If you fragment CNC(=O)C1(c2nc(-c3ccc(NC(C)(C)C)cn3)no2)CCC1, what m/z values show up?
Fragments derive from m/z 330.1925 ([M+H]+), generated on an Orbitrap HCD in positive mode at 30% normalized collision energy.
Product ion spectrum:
peaks = [(191.129,100,"C10H15N4+"),(140.070,5),(135.066,6,"C6H7N4+"),(112.075,16,"C6H10NO+"),(109.039,6)]
